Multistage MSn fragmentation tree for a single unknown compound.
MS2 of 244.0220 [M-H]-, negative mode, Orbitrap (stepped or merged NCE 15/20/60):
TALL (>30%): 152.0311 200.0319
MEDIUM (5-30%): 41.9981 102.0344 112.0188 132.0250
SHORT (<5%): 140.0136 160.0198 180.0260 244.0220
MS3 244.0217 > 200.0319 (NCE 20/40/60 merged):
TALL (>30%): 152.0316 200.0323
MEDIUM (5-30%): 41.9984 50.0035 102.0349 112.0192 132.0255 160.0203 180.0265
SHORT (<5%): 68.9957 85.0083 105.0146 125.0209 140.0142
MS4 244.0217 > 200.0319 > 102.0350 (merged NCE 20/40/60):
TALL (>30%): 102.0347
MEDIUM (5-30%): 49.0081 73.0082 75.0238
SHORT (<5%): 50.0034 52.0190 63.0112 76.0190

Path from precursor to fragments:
C10H5F3NO3- -(CO2)-> C9H5F3NO- -(C2HF3O)-> C7H4N-
{"formula": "C10H6F3NO3", "smiles": "Cc1cc(C(F)(F)F)c2cc(C(=O)O)oc2n1"}
